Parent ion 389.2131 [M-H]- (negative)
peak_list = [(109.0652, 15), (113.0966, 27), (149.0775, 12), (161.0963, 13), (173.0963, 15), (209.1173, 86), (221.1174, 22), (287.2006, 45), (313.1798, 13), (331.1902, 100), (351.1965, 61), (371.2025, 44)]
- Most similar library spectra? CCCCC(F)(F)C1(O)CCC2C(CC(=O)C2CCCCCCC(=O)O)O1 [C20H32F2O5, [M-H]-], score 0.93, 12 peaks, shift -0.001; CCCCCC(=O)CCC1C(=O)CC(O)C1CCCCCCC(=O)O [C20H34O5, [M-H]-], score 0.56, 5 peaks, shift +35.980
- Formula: C20H32F2O5
- What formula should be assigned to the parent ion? C20H31F2O5-
- For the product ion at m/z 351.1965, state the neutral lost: FH3O
- Class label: Fatty Acyls / Eicosanoids
- Give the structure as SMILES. O=C1CC(O)C(CCC(=O)C(F)(F)CCCC)C1CCCCCCC(=O)O
- Which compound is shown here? Prostan-1-oic acid, 16,16-difluoro-11-hydroxy-9,15-dioxo-, (11alpha)-
- Instrument: Orbitrap ID-X
- Energy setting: stepped or merged NCE 20/30/60
